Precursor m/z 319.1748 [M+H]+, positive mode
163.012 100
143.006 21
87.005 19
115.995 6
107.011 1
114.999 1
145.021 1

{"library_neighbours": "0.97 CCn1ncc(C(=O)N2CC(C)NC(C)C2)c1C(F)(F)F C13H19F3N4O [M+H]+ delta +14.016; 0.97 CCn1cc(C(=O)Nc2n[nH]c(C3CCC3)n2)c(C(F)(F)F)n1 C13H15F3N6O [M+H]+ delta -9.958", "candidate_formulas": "C14H21F3N4O (+2.4 ppm), C16H27FO3S (+3.2 ppm), C12H26N6S2 (+4.7 ppm); 26 CHNOPSFCl formulas within 10 ppm", "formula": "C14H21F3N4O", "groups": "amide, secondary amine, piperazine, pyrazole, trifluoromethyl", "smiles": "CC1CN(C(=O)c2cnn(C(C)C)c2C(F)(F)F)CC(C)N1", "instrument": "Bruker timsTOF Pro 2", "collision_energy": "60 eV", "ccs": "174.3"}
